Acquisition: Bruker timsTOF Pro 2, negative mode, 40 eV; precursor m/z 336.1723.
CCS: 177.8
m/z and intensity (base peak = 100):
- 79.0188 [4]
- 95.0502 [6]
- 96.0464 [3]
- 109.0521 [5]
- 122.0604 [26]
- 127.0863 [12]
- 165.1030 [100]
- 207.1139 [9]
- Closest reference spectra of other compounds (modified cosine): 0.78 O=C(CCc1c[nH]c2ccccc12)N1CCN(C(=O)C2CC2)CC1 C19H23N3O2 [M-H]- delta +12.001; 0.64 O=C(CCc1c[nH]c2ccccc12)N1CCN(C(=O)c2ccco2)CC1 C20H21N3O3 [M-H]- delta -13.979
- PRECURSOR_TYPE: [M-H]-
- Chemical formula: C20H23N3O2
- Identify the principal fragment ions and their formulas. 207.1139 C11H15N2O2-; 165.1030 C9H13N2O-; 127.0863 C6H11N2O-; 122.0604 C7H8NO-; 95.0502 C6H7O-
- Name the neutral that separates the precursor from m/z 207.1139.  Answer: C9H7N
- Sum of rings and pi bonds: 11
- Does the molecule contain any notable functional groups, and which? amide, tertiary amine, benzene ring, indole, piperazine, furan
- In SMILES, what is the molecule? O=C(CCc1c[nH]c2ccccc12)N1CCN(Cc2ccco2)CC1
- Assigned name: 1-{4-[(furan-2-yl)methyl]piperazin-1-yl}-3-(1H-indol-3-yl)propan-1-one
